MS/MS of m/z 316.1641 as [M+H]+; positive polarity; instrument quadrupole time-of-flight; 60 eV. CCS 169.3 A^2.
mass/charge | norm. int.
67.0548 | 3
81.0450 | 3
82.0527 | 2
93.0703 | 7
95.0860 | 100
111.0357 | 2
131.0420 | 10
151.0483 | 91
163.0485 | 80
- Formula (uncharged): C15H20F3N3O
- What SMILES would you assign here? CN(Cc1nccn1CC(F)(F)F)C(=O)C1CC2CCC1C2
